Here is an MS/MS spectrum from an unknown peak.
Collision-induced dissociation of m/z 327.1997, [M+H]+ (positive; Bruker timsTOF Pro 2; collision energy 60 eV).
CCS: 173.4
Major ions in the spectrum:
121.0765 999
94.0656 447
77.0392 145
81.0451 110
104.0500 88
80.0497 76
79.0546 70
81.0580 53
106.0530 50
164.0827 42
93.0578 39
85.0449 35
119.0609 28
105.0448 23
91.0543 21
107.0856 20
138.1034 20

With [M+H]+ as the ion type, we get M = 327.1997 - 1.0073 = 326.1924.
Formula: C16H24F2N4O, +1.9 ppm, RDBE 6 (one of 26 candidates at 10 ppm).
With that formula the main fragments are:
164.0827 C8H10N3O+, loss of C8H15F2N
121.0765 C7H9N2+, loss of C9H16F2N2O
106.0530 C6H6N2+, loss of C10H19F2N2O
104.0500 C7H6N+, loss of C9H19F2N3O
94.0656 C6H8N+, loss of C10H17F2N3O
85.0449 C5H6F+, loss of C11H19FN4O
81.0451 C4H5N2+, loss of C12H20F2N2O
80.0497 C5H6N+, loss of C11H19F2N3O
79.0546 C6H7+, loss of C10H18F2N4O
Pieces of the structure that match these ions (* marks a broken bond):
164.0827 *C(=O)NC1CCc2[nH]ncc2C1
121.0765 *C1CCc2[nH]ncc2C1
106.0530 *CCc1[nH]ncc1C*
Spectrum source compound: O=C(NCCC1CCC(F)(F)CC1)NC1CCc2[nH]ncc2C1, C16H24F2N4O.
The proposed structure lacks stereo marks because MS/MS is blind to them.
